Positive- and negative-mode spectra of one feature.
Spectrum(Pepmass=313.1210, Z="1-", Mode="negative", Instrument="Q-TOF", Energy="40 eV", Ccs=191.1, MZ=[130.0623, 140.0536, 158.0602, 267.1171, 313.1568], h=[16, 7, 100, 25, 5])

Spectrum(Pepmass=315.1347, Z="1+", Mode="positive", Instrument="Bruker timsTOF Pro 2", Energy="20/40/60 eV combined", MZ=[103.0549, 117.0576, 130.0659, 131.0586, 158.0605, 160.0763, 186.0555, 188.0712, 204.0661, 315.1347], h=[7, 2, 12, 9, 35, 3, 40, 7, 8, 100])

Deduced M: 314.1283 from 313.1210 as [M-H]-, 314.1274 from 315.1347 as [M+H]+.
{"formula": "C17H18N2O4", "fragments": "from the [M-H]- precursor, 267.1171 C16H15N2O2-, 140.0536 C10H6N-", "smiles": "Cc1nc(-c2ccco2)ccc1C(=O)N1CCCCC1C(=O)O"}
